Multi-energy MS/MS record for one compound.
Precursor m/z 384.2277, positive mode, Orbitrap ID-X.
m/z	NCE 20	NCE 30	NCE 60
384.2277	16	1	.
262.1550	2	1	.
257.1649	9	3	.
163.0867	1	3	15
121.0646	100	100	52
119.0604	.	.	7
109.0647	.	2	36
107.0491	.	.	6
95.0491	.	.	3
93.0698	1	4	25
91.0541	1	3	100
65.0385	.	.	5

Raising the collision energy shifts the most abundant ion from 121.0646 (C8H9O+) to 91.0541 (C7H7+).
- Adduct: [M+H]+
- Formula: C22H29N3O3
- Molecular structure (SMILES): COc1ccccc1CN(CC1CCCO1)C(=O)c1c2c(nn1C)CCCC2
